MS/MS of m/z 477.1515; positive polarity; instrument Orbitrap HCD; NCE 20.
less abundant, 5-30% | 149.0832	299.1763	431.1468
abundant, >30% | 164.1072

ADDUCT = [M+H]+
CANDIDATE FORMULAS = C23H28N2O5S2 (+0.5 ppm), C22H24N2O10 (+2.4 ppm), C22H24F4O7 (-3.3 ppm), C19H28N2O10S (-4.7 ppm); 183 CHNOPSFCl formulas within 5 ppm
FORMULA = C22H24N2O10
FRAGMENTS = 431.1468 C21H23N2O8+, 164.1072 C10H14NO+
NEUTRAL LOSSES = CH2O2 (formic acid (or H2O + CO)) to 431.1468
SMILES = O=C(O)CN(CC(=O)O)c1ccccc1OCCOc1ccccc1N(CC(=O)O)CC(=O)O
NAME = BAPTA
